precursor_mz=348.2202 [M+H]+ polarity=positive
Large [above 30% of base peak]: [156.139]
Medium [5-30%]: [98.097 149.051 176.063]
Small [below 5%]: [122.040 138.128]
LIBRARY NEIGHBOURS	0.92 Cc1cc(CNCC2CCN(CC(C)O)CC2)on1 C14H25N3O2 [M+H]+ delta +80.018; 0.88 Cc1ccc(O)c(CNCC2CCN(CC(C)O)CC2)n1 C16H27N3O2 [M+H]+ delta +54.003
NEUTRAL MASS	347.2121
CANDIDATE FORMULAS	C18H26FN5O (+2.3 ppm), C16H31FN3O2P (-2.5 ppm), C18H29N5S (-4.2 ppm), C12H28F3N5O3 (-4.3 ppm), C15H30FN5OS (-7.4 ppm); 18 CHNOPSFCl formulas within 10 ppm
FORMULA	C18H26FN5O
SMILES	c1c(CNCC2CCN(CC(C)O)CC2)ccc(-n2cncn2)c1F
NAME	1-{4-[({[3-fluoro-4-(1H-1,2,4-triazol-1-yl)phenyl]methyl}amino)methyl]piperidin-1-yl}propan-2-ol
INSTRUMENT	Bruker timsTOF Pro 2
COLLISION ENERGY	40 eV
CCS	175.2
